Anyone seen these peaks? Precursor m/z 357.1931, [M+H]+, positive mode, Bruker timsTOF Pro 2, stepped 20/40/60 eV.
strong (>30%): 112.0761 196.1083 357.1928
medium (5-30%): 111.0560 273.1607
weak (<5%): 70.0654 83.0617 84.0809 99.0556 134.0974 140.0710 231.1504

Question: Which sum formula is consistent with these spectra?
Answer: C19H24N4O3
Question: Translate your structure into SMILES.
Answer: Cc1nnc(C2CN(CC(=O)N3CCc4ccccc4C3)CC(C)O2)o1
